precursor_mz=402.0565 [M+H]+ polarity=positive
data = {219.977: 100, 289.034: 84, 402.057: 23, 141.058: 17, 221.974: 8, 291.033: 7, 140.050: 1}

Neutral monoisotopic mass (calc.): 401.0487. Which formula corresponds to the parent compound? C17H16BrN5O2. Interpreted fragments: 289.034 C14H14BrN2+, 219.977 C10H7BrN+, 141.058 C10H7N+. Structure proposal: NC(=O)c1noc(C2CCCN2Cc2cc(Br)cc3cccnc23)n1. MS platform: Bruker timsTOF Pro 2. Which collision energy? stepped 20/40/60 eV. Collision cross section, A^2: 179.4.
